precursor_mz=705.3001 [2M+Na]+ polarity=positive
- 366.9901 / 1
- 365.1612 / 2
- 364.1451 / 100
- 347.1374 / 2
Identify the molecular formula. C19H23N3OS. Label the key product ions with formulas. 364.1451 C19H23N3NaOS+. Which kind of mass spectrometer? Bruker timsTOF Pro 2. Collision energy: 40 eV. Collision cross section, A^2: 284.5.
